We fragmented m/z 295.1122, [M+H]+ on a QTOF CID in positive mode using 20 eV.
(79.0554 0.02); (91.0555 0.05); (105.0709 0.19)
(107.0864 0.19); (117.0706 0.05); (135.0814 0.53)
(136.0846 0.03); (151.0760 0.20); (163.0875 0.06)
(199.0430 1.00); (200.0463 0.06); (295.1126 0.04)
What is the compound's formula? C14H18N2O3S
How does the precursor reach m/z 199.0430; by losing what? C5H8N2
Best-matching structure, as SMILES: COc1ccc(S(=O)(=O)n2nc(C)cc2C)c(C)c1C
